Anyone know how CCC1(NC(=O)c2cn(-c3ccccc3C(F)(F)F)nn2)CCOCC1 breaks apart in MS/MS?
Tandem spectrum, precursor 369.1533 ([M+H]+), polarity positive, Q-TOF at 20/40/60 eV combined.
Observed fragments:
257.065 63
229.059 12
212.033 28
209.053 21
192.027 30
189.047 6
186.053 22
184.038 4
181.058 9
169.040 6
168.027 5
166.047 100
164.032 4
161.052 15
154.045 5
146.041 14
134.041 5
116.050 5
113.097 6
95.087 4
